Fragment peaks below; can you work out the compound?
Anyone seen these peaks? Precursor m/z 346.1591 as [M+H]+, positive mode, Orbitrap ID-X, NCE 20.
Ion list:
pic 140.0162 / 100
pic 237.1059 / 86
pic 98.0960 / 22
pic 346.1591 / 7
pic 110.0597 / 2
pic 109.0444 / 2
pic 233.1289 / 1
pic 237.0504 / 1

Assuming [M+H]+, subtracting the adduct gives 346.1591 - 1.0073 = 345.1518 Da for the neutral.
Tolerance 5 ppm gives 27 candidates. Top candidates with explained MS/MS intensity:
C14H26ClF2NO4 -0.1 ppm, 98%
C12H29Cl2N5S -0.7 ppm, 98%
C15H24FN3O3S -1.2 ppm, 100%
C12H22F3N3O5 +1.9 ppm, 98%
C18H23N3O2S +2.1 ppm, 99%
While C18H23N3O2S and C15H24FN3O3S explain an equal share of the peaks, the assignment goes to C18H23N3O2S (+2.1 ppm, RDBE 9).
Annotated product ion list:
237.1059 C12H17N2OS+, loss of C6H7NO
140.0162 C6H6NOS+, loss of C12H18N2O
98.0960 C6H12N+, loss of C12H12N2O2S
Product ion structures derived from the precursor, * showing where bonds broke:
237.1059 *CC1CCN(C(=O)c2sc(C)nc2C)CC1
140.0162 *C(=O)c1sc(C)nc1C
98.0960 *CC1CCN(*)CC1
Output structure Cc1nc(C)c(C(=O)N2CCC(COc3ncccc3C)CC2)s1, formula C18H23N3O2S.
